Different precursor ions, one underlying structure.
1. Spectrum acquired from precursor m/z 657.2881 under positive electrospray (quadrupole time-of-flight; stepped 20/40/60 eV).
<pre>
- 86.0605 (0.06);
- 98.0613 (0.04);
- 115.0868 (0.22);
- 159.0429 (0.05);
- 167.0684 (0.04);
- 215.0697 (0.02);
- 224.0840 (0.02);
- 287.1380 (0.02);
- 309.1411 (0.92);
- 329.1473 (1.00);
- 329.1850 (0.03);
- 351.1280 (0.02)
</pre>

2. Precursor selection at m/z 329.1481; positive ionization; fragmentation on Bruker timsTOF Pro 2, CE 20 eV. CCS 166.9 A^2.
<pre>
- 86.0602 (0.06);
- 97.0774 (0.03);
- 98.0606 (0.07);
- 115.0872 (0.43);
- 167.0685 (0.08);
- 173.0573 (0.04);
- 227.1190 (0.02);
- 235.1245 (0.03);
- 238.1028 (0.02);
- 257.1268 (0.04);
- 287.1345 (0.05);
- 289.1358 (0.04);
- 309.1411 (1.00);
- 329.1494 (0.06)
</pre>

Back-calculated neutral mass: 328.1404 from 657.2881 as [2M+H]+, 328.1408 from 329.1481 as [M+H]+.
Q: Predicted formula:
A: C16H19F3N2O2
Q: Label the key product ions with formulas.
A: from the [M+H]+ precursor, 309.1411 C16H19F2N2O2+; 257.1268 C13H16F3N2+; 115.0872 C5H11N2O+; 98.0606 C5H8NO+; 86.0602 C4H8NO+
Q: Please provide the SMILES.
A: CC(CC(=O)N1CCNC(=O)CC1)c1ccc(C(F)(F)F)cc1
